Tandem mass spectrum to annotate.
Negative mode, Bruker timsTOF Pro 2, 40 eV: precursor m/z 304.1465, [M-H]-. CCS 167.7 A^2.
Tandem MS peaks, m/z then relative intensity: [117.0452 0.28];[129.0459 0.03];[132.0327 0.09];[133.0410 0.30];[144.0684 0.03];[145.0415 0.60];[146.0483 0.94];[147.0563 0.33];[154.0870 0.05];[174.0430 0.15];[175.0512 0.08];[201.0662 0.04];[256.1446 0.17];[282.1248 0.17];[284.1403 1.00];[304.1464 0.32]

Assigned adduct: [M-H]-. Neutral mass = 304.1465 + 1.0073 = 305.1538 Da.
21 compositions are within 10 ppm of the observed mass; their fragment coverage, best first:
C16H20FN3O2 -0.6 ppm, 89%
C11H21ClFN7 +2.2 ppm, 63%
C7H22F2N7O2P -0.9 ppm, 57%
C9H17F2N9O +4.5 ppm, 50%
C19H19N3O +3.2 ppm, 44%
Assigned: C16H20FN3O2; ppm error -0.6; rings + double bonds 8.
Given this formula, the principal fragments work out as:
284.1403 C16H18N3O2-, loss of hydrogen fluoride (FH)
256.1446 C15H18N3O-, loss of CHFO
175.0512 C9H7N2O2-, loss of C7H12FN
174.0430 C9H6N2O2-, loss of C7H13FN
147.0563 C8H7N2O-, loss of C8H12FNO
146.0483 C8H6N2O-, loss of C8H13FNO
133.0410 C7H5N2O-, loss of C9H14FNO
132.0327 C7H4N2O-, loss of C9H15FNO
117.0452 C7H5N2-, loss of C9H14FNO2
Cleaved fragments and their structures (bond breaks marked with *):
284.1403 *C1(C)CCN(C(C)C(=O)N2CC(=O)Nc3ccccc32)C1
175.0512 *C(=O)N1CC(=O)Nc2ccccc21
174.0430 *C(=O)N1CC(=O)Nc2ccccc21
147.0563 *N1CC(=O)Nc2ccccc21
What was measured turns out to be CC(C(=O)N1CC(=O)Nc2ccccc21)N1CCC(C)(F)C1, i.e. C16H20FN3O2.
